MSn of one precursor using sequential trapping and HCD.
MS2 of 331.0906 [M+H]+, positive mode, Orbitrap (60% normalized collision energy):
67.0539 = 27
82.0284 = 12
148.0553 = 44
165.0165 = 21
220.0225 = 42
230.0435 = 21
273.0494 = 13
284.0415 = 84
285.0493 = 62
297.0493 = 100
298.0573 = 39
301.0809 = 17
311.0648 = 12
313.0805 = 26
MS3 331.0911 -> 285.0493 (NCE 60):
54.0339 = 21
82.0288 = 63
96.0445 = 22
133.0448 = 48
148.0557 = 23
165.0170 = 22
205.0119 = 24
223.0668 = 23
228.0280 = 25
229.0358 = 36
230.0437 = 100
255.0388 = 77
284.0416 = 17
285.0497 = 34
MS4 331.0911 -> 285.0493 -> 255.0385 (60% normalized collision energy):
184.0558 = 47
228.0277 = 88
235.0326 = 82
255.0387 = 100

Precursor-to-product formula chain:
C17H16FN2O2S+ -(C2H6O)-> C15H10FN2OS+ -(CH2O)-> C14H8FN2S+
1. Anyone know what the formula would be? C17H15FN2O2S
2. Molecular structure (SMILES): O=c1[nH]c(C2CCOCC2)nc2cc(-c3ccc(F)cc3)sc12
